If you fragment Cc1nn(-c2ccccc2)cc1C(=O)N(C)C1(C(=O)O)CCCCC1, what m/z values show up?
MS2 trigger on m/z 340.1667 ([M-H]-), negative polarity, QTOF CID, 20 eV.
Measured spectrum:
m/z (Th):
296.1769,255.1503,340.1668,214.0986,157.0771
I:
1.00,0.94,0.91,0.11,0.04
assignment:
C18H22N3O-,-,C19H22N3O3-,C12H12N3O-,C10H9N2-
CCS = 183.7
